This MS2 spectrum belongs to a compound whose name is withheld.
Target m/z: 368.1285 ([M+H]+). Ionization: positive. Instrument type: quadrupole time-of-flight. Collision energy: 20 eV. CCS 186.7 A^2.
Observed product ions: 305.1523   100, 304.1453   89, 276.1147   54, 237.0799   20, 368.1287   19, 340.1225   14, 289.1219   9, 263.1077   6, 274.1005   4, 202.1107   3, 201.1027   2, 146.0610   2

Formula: C19H18ClN5O
Smiles: CN1CCCN(C(=O)c2cn(-c3ccccc3)nn2)c2cc(Cl)ccc21
